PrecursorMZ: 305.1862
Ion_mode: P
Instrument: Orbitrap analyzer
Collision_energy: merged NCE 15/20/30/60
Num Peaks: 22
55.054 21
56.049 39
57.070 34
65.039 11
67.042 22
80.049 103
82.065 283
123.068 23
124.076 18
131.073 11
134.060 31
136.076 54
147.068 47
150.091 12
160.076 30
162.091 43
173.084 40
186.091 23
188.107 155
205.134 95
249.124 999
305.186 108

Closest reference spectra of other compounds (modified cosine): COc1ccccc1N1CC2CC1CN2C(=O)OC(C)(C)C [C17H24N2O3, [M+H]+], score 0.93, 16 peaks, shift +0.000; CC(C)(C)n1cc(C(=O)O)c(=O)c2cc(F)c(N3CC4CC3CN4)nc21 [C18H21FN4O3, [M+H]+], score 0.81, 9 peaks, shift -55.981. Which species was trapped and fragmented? [M+H]+. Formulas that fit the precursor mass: C17H24N2O3 (+0.8 ppm), C15H26F2N2S (+1.5 ppm), C11H25N6O2P (+4.2 ppm); 7 CHNOPSFCl formulas within 5 ppm. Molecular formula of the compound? C17H24N2O3. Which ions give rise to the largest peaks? 249.124 C13H17N2O3+; 205.134 C12H17N2O+; 188.107 C12H14NO+; 162.091 C10H12NO+; 147.068 C9H9NO+; 136.076 C8H10NO+; 82.065 C5H8N+; 80.049 C5H6N+. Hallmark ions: 57.070 = butyl cation. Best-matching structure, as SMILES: COc1cccc(N2CC3CC2CN3C(=O)OC(C)(C)C)c1.
